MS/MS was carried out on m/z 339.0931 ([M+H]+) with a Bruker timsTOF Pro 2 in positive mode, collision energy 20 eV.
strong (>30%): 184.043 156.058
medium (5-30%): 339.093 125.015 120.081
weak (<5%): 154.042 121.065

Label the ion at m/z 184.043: C8H10NO2S+
Marker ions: 125.015 = chlorobenzyl
What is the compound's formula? C16H19ClN2O2S
Sum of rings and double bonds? 8
What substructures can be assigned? tertiary amine; sulfonamide; benzene ring; aryl chloride
Identify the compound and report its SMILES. c1cc(S(N)(=O)=O)ccc1C(C)N(C)Cc1cccc(Cl)c1
